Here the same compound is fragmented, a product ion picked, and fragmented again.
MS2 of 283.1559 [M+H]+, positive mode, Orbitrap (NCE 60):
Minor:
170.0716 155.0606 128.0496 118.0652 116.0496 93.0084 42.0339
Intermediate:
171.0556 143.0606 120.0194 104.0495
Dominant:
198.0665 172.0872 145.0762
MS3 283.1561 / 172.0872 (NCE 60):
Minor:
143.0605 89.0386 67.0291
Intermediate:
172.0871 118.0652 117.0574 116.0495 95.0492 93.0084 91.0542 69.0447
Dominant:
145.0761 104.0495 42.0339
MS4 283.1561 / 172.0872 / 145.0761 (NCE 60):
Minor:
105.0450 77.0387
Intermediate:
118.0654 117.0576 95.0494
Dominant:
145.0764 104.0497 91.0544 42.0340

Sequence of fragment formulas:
C16H19N4O+, minus C6H9NO gives C10H10N3+, minus CHN gives C9H9N2+
FORMULA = C16H18N4O
SMILES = c1cccc(-c2ncc(NC(=O)NC3(C)CCC3)cn2)c1
